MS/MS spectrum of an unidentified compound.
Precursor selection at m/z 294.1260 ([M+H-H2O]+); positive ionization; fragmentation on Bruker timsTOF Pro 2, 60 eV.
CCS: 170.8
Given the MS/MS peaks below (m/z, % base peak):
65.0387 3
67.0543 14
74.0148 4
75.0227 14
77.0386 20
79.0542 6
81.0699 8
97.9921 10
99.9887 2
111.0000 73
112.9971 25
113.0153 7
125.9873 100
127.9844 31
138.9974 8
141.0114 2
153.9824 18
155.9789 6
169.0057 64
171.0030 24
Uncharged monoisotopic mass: 311.1288. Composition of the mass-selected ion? C16H21ClNO2+. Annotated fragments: 169.0057 C8H6ClO2+; 153.9824 C7H3ClO2+; 125.9873 C6H3ClO+; 111.0000 C6H4Cl+; 77.0386 C6H5+. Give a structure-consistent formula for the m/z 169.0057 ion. C8H6ClO2+. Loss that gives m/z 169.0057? C8H15N. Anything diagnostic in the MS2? 77.0386 = phenyl. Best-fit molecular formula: C16H22ClNO3. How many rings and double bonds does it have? 6. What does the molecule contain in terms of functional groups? amide; alcohol; methoxy; benzene ring; aryl chloride. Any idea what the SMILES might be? COc1cc(Cl)ccc1C(=O)NCC1(O)CCCCCC1. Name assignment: 4-chloro-N-[(1-hydroxycycloheptyl)methyl]-2-methoxybenzamide.
